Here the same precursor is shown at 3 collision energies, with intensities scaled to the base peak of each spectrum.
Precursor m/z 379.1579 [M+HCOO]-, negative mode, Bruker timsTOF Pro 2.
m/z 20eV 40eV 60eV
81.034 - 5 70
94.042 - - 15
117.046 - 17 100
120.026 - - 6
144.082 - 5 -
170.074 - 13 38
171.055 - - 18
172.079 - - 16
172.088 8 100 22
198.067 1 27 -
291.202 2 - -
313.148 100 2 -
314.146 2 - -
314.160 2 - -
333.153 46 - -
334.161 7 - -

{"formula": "C17H20F2N4O", "smiles": "O=C(CCc1nncn1-c1ccccc1)NCC1CCC(F)(F)C1", "name": "N-[(3,3-difluorocyclopentyl)methyl]-3-(4-phenyl-4H-1,2,4-triazol-3-yl)propanamide"}
